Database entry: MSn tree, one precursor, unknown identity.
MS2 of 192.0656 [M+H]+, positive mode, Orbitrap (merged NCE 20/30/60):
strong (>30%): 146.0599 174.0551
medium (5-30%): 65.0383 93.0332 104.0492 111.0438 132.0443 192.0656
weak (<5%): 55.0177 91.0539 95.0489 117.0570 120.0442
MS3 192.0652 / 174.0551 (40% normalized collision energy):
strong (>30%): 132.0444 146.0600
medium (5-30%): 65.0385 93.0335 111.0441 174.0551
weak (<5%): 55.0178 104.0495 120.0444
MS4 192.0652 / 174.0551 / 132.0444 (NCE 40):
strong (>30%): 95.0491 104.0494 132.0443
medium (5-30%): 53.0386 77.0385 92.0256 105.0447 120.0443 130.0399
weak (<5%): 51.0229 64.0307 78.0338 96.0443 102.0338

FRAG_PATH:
C10H10NO3+, minus H2O gives C10H8NO2+, minus C2H2O gives C8H6NO+
State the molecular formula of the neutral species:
C10H9NO3
Predicted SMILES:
O=C(O)CCc1nc2ccccc2o1
